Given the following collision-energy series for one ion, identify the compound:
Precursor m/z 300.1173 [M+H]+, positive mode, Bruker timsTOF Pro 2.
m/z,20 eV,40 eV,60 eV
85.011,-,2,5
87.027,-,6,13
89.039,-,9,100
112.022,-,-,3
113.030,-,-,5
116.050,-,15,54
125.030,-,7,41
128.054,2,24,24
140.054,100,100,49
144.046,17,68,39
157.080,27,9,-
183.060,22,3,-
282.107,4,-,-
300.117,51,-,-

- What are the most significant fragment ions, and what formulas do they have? 183.060 C8H11N2OS+; 157.080 C7H13N2S+; 144.046 C9H6NO+; 140.054 C7H10NS+; 128.054 C6H10NS+; 125.030 C6H7NS+; 116.050 C8H6N+
- Provide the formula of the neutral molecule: C16H17N3OS
- What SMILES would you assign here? CCc1cnc(CCNC(=O)c2cc3ccccc3[nH]2)s1
